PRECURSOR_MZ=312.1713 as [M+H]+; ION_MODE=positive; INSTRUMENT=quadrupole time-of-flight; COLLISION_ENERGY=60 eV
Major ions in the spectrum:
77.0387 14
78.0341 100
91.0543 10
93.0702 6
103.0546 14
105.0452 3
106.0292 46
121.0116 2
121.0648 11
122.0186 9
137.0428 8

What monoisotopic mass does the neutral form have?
311.1634
Looking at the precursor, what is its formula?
C18H22N3O2+
Assign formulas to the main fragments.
106.0292 C6H4NO+, 103.0546 C8H7+, 91.0543 C7H7+, 78.0341 C5H4N+, 77.0387 C6H5+
Q: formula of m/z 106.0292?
C6H4NO+
The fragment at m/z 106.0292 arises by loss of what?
C12H18N2O
Diagnostic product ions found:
91.0543 = benzyl/tropylium; 77.0387 = phenyl
Empirical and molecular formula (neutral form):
C18H21N3O2
Ring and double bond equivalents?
10
Anyone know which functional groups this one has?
amide, benzene ring, pyridine
Any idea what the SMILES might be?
CC(C)C(=O)NC(C)c1ccc(NC(=O)c2ccncc2)cc1
